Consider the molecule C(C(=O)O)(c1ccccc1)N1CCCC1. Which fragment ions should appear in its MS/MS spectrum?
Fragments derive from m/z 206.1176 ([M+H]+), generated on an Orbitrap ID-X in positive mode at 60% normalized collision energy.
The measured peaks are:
below 5%: 160.113 [C11H14N+]
5-30%: 70.065 [C4H8N+] 72.081 [C4H10N+] 77.039 [C6H5+] 91.054 [C7H7+] 95.049 [C6H7O+] 107.049 [C7H7O+]
above 30% of base peak: 79.054 [C6H7+]
